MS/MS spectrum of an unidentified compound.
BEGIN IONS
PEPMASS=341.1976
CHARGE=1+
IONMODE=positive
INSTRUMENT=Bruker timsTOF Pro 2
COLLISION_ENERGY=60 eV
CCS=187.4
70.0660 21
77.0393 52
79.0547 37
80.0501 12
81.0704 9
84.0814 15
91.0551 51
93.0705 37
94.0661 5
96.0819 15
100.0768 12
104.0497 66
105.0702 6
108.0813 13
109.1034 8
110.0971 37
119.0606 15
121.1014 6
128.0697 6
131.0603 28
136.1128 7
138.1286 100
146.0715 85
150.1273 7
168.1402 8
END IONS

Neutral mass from [M+H]+: 341.1976 - 1.0073 = 340.1903 Da.
Candidates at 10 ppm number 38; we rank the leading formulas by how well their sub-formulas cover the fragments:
C19H24N4O2 +1.2 ppm, 99%
C16H25FN4O3 -2.2 ppm, 99%
C17H29N2O3P -3.7 ppm, 99%
C12H21FN10O +5.7 ppm, 99%
Fragment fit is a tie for C19H24N4O2 and C16H25FN4O3. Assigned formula C19H24N4O2 (+1.2 ppm, RDBE 10).
Diagnostic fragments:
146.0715 C8H8N3+, loss of C11H17NO2
138.1286 C9H16N+, loss of C10H9N3O2
104.0497 C7H6N+, loss of C12H19N3O2
93.0705 C7H9+, loss of C12H16N4O2
91.0551 C7H7+, loss of C12H18N4O2
79.0547 C6H7+, loss of C13H18N4O2
77.0393 C6H5+, loss of C13H20N4O2; phenyl
Substructure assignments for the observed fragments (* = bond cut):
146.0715 *n1cnc(-c2ccccc2)n1
138.1286 *C1CCCC1C1CCCN1*
79.0547 *c1ccccc1
77.0393 *c1ccccc1
Output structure c1(-c2ccccc2)ncn(CC(=O)N2CCCC2C2CCCC2O)n1, formula C19H24N4O2.
